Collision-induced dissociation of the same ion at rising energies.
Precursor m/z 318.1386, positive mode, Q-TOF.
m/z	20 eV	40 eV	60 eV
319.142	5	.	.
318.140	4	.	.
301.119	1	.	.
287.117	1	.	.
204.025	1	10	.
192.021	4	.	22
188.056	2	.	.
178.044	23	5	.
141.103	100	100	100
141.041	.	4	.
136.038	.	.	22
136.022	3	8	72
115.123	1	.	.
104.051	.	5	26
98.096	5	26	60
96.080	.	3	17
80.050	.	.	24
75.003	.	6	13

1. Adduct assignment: [M+H]+
2. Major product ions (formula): 192.021 C8H6N3OS+, 178.044 C8H8N3S+, 141.103 C7H13N2O+, 98.096 C6H12N+, 96.080 C6H10N+, 80.050 C5H6N+
3. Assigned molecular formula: C15H19N5OS
4. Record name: 1-(1-methylpiperidin-4-yl)-3-(3-phenyl-1,2,4-thiadiazol-5-yl)urea
5. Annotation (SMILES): CN1CCC(NC(=O)Nc2nc(-c3ccccc3)ns2)CC1
